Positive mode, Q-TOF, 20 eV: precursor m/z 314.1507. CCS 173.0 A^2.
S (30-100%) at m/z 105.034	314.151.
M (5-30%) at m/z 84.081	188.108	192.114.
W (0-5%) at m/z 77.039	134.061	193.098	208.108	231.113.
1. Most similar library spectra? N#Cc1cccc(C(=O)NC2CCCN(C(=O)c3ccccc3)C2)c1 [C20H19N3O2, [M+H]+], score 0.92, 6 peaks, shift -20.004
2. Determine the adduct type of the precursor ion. [M+H]+
3. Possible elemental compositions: C10H19N9OS (+0.3 ppm), C17H19N3O3 (+2.5 ppm), C17H22ClF2N (+8.1 ppm), C14H20F5NO (-9.8 ppm); 34 CHNOPSFCl formulas within 10 ppm
4. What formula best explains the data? C17H19N3O3
5. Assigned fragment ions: 193.098 C10H13N2O2+, 192.114 C10H14N3O+, 188.108 C12H14NO+, 105.034 C7H5O+, 84.081 C5H10N+, 77.039 C6H5+
6. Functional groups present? amide, benzene ring, piperidine
7. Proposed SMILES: Cc1cc(C(=O)NC2CCCN(C(=O)c3ccccc3)C2)no1
